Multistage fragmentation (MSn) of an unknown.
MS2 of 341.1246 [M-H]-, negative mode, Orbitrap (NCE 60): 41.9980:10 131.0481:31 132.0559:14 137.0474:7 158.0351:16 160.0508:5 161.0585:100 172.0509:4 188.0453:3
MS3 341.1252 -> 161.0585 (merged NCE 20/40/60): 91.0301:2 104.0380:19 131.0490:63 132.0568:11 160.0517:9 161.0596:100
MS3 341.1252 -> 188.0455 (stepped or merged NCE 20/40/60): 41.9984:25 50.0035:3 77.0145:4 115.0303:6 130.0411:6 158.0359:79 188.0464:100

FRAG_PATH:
C17H17N4O4- -(C9H10NO3)-> C8H7N3O-
C17H17N4O4- -(C8H11NO2)-> C9H6N3O2-
FORMULA	C17H18N4O4
SMILES	Cc1cc(=O)c(OCC(=O)Nc2ccc3nc(CO)[nH]c3c2)cn1C
